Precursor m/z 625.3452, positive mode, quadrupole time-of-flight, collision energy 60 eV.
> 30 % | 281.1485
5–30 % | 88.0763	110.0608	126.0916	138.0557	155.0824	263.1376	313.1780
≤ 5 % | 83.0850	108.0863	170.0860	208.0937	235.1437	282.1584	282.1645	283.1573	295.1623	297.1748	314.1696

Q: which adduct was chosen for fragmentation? [2M+H]+
Calculate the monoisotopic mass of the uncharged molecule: 312.1685
The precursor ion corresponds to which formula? C30H49N4O10+
Major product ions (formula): 281.1485 C14H21N2O4+; 263.1376 C14H19N2O3+; 126.0916 C7H12NO+; 110.0608 C6H8NO+; 88.0763 C4H10NO+
State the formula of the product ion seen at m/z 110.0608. C6H8NO+
What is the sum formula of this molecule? C15H24N2O5
Note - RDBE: 5
Substructures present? carboxylic acid; amide; lactam; methoxy
What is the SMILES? C1(NC(=O)C2CC(=O)N(CCOC)C2)CCC(C(=O)O)CC1
